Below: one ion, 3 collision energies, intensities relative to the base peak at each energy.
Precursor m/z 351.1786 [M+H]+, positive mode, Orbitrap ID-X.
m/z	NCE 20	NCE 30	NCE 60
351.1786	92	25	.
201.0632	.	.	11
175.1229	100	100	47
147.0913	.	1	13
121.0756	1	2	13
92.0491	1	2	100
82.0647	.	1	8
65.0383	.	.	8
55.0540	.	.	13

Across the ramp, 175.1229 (C11H15N2+) is the base peak at the low end and 92.0491 (C6H6N+) at the high end.
fragments: 201.0632 C9H8F3N2+; 175.1229 C11H15N2+; 147.0913 C9H11N2+; 121.0756 C7H9N2+; 92.0491 C6H6N+; 55.0540 C4H7+
formula: C18H21F3N4
smiles: CN(c1ncccc1C(F)(F)F)C1CCCN(Cc2ccncc2)C1
